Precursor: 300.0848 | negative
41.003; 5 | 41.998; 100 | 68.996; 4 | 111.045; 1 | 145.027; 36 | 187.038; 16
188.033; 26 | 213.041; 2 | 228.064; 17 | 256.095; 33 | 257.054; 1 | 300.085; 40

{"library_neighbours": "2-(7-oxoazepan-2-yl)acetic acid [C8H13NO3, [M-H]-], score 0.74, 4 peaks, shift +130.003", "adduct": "[M-H]-", "formula": "C14H14F3NO3", "rdbe": "7", "smiles": "FC(F)(F)c1cccc(C(=O)NC2(CC(=O)O)CCC2)c1", "instrument": "Orbitrap ID-X, MSn scans merged into one pseudo-MS2", "collision_energy": "merged NCE 20/30/40/60"}
